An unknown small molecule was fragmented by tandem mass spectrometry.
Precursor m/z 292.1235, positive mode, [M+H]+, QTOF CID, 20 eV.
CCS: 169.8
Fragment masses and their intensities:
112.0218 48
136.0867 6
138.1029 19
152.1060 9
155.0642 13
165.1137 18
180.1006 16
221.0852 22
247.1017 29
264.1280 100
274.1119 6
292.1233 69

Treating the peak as [M+H]+ leaves a neutral of 292.1235 - 1.0073 = 291.1162 Da.
10 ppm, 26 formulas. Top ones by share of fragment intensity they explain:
C13H17N5OS +2.9 ppm, 100%
C12H19ClFN3O2 +4.3 ppm, 68%
C11H19FN3O3P +4.9 ppm, 64%
C10H15F2N5O3 +6.6 ppm, 79%
C12H21NO5S +7.5 ppm, 61%
Formula C13H17N5OS matches the most product ion signal (+2.9 ppm, 8 rings plus double bonds).
Taking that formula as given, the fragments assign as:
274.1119 C13H16N5S+, loss of water (H2O)
264.1280 C12H18N5S+, loss of carbon monoxide (CO)
247.1017 C12H15N4S+, loss of formamide (or NH3 + CO) (CH3NO)
180.1006 C8H12N4O+, loss of C5H6NS
165.1137 C8H13N4+, loss of C5H5NOS
155.0642 C7H11N2S+, loss of C6H7N3O
138.1029 C7H12N3+, loss of C6H6N2OS
136.0867 C7H10N3+, loss of C6H8N2OS
112.0218 C5H6NS+, loss of C8H12N4O
Suggested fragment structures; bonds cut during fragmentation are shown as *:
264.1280 *CN(CCN(*)c1cnn(C)c1)Cc1csc(C)n1
180.1006 *N1CCN(c2cnn(C)c2)C(=O)C1
112.0218 *Cc1csc(C)n1
Answer: 4-[(2-methyl-1,3-thiazol-4-yl)methyl]-1-(1-methyl-1H-pyrazol-4-yl)piperazin-2-one; C13H17N5OS; Cc1nc(CN2CCN(c3cnn(C)c3)C(=O)C2)cs1
